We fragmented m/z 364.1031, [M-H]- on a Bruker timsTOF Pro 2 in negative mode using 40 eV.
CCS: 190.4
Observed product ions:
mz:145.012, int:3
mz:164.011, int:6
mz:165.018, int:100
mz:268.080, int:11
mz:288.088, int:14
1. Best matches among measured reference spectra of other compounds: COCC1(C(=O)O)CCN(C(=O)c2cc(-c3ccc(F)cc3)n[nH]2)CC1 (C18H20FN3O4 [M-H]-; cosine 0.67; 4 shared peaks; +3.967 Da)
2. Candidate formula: C18H20FNO4S
3. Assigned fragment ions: 288.088 C16H15FNOS-, 268.080 C16H14NOS-, 165.018 C9H6FS-
4. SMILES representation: COCC1(C(=O)O)CCN(C(=O)c2sc3cc(F)ccc3c2C)CC1
5. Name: 1-(6-fluoro-3-methyl-1-benzothiophene-2-carbonyl)-4-(methoxymethyl)piperidine-4-carboxylic acid
